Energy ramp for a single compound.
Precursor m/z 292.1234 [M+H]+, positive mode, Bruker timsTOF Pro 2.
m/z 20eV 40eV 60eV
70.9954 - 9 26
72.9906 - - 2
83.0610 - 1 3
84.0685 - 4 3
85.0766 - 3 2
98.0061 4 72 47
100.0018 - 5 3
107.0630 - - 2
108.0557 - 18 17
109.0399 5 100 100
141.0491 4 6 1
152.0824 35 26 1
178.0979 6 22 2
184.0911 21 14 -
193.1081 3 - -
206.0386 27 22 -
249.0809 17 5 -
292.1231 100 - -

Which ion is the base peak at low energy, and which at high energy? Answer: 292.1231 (C13H18N5OS+) and 109.0399 (C5H5N2O+), respectively.
FRAGMENTS	249.0809 C11H13N4OS+, 184.0911 C8H14N3S+, 178.0979 C9H12N3O+, 152.0824 C7H10N3O+, 109.0399 C5H5N2O+, 108.0557 C5H6N3+, 98.0061 C4H4NS+
FORMULA	C13H17N5OS
SMILES	N1(C(=O)c2cc(C)n[nH]2)CCN(Cc2cscn2)CC1
NAME	1-(3-methyl-1H-pyrazole-5-carbonyl)-4-[(1,3-thiazol-4-yl)methyl]piperazine
